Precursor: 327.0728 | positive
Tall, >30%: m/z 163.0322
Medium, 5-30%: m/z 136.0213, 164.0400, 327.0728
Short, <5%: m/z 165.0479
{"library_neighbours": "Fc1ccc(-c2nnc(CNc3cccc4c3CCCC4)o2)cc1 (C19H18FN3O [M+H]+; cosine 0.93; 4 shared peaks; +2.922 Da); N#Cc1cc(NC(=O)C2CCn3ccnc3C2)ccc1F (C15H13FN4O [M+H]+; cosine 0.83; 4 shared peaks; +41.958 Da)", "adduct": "[M+H]+", "formula": "C16H14N4S2", "precursor_ion": "C16H15N4S2+", "fragments": "164.0400 C8H8N2S+, 163.0322 C8H7N2S+, 136.0213 C7H6NS+", "name": "3-[2-(2H-1,4-benzothiazin-3-yl)hydrazino]-2H-1,4-benzothiazine", "smiles": "S1CC(NNC2=Nc3ccccc3SC2)=Nc2ccccc21", "instrument": "Orbitrap ID-X", "collision_energy": "NCE 30"}
